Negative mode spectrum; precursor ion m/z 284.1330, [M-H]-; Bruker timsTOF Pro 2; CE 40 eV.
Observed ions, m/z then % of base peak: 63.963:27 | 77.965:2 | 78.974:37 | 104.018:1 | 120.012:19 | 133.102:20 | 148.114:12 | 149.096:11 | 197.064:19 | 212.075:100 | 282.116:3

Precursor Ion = C14H22NO3S-
Fragments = 212.075 C10H14NO2S-, 197.064 C10H13O2S-, 133.102 C10H13-, 120.012 C3H6NO2S-, 78.974 HNO2S-, 63.963 O2S-
Formula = C14H23NO3S
Rdbe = 4
Groups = alcohol; sulfonamide; benzene ring
Smiles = CCC(CO)NS(=O)(=O)c1c(C)c(C)cc(C)c1C
